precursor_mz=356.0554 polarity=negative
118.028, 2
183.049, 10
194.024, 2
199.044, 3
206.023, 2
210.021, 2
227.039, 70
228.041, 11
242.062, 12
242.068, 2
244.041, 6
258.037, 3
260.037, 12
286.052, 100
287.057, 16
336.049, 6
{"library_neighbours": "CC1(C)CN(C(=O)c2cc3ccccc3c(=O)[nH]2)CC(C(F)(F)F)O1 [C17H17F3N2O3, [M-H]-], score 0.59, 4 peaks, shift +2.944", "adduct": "[M-H]-", "candidate_formulas": "C11H17FNO9P (+0.5 ppm), C16H11F4NO4 (+0.7 ppm), C11H21Cl2F3NO2P (-3.4 ppm); 122 CHNOPSFCl formulas within 10 ppm", "formula": "C16H11F4NO4", "fragments": "336.049 C16H9F3NO4-, 286.052 C15H9FNO4-, 242.062 C14H9FNO2-, 227.039 C13H6FNO2-", "smiles": "COC(=O)c1cc(NC(=O)c2ccccc2OC(F)F)c(F)cc1F", "name": "methyl 5-[2-(difluoromethoxy)benzamido]-2,4-difluorobenzoate", "instrument": "Bruker timsTOF Pro 2", "collision_energy": "40 eV", "ccs": "175.1"}
